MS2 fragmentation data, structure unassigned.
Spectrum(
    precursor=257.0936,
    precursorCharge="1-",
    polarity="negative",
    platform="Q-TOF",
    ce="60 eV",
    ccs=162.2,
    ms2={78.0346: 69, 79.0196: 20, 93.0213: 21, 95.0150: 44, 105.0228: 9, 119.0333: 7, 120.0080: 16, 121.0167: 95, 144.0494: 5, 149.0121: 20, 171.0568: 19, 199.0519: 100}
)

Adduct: [M-H]-
Formula: C14H14N2O3
Smiles: COc1ccc(NC(=O)c2ccncc2)cc1OC
